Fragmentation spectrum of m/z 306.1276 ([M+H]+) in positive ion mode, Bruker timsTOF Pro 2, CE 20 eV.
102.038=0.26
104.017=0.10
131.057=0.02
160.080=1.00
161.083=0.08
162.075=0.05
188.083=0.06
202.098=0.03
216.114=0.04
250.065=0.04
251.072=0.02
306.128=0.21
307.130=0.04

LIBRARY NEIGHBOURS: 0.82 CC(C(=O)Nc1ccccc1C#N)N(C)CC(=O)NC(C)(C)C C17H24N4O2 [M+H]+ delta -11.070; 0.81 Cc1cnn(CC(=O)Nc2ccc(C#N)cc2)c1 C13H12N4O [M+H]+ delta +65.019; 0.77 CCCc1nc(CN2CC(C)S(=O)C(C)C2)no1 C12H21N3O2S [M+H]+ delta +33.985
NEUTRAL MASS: 305.1198
FORMULA: C15H19N3O2S
FRAGMENTS: 250.065 C11H12N3O2S+; 188.083 C10H10N3O+; 160.080 C7H14NOS+; 104.017 C3H6NOS+; 102.038 C4H8NS+
SMILES: CC1(C)CS(=O)CCN1Cc1nc(-c2ccccc2)no1
